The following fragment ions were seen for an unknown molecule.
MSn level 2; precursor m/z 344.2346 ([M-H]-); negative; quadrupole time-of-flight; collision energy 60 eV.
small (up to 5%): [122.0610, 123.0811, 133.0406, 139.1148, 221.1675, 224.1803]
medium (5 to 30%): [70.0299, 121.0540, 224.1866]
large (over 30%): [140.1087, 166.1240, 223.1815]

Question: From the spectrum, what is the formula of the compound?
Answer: C20H31N3O2
Question: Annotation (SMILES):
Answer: C1(CC(=O)NC2CCN(Cc3nc(C)ccc3O)CC2)CCCCC1
